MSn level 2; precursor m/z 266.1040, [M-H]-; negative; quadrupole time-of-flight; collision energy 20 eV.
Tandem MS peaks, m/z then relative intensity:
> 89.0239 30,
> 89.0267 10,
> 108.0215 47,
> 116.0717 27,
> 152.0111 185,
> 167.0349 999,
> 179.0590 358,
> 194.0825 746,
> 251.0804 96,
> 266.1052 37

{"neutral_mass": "267.1107", "precursor_ion": "C13H16NO5-", "fragments": "251.0804 C12H13NO5-; 194.0825 C10H12NO3-; 179.0590 C9H9NO3-; 167.0349 C8H7O4-; 152.0111 C7H4O4-; 108.0215 C6H4O2-", "neutral_losses": "CH3 (a methyl radical) to 251.0804", "formula": "C13H17NO5", "rdbe": "6", "groups": "ester; amide; phenol; methoxy; benzene ring", "smiles": "CCNC(=O)C(C)OC(=O)c1cc(OC)ccc1O"}
